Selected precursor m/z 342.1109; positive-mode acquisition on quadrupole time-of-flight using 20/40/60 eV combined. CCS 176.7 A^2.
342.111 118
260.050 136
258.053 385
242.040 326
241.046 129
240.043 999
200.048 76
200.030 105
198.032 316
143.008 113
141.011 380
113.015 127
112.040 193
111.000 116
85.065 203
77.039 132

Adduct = [M+H]+
Candidate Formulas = C16H20ClNO5 (+1.8 ppm), C10H12F5N7O (+3.7 ppm), C7H16F5N7OS (-6.1 ppm); 74 CHNOPSFCl formulas within 10 ppm
Formula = C16H20ClNO5
Smiles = O=C(O)CCN(C(=O)COc1ccccc1Cl)C1CCOCC1
